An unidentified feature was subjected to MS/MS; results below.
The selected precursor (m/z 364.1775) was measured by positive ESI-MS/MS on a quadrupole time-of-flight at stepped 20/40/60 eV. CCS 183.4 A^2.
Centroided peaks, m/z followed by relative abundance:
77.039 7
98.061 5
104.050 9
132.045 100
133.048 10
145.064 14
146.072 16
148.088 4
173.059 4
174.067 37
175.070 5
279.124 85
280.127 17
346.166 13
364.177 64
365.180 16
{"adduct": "[M+H]+", "formula": "C20H21N5O2", "groups": "amide; lactam; benzene ring; pyridine; pyrazole", "smiles": "Cc1nn(C)c2ncc(C(=O)Nc3cccc(CN4CCCC4=O)c3)cc12"}
